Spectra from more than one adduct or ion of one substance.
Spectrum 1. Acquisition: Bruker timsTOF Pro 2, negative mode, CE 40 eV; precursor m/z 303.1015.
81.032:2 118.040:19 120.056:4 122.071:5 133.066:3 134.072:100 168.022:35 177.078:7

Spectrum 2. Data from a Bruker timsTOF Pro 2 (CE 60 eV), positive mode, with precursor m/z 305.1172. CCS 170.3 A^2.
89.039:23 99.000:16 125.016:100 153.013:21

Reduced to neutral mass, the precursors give 304.1088 from 303.1015 as [M-H]-; 304.1099 from 305.1172 as [M+H]+.
FORMULA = C15H17ClN4O
FRAGMENTS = from the [M-H]- precursor, 177.078 C8H9N4O-; 168.022 C8H7ClNO-; 134.072 C7H8N3-; 122.071 C6H8N3-; 118.040 C6H4N3-
SMILES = Cc1ccc(C(=O)N2CCCCC2c2nc[nH]n2)cc1Cl
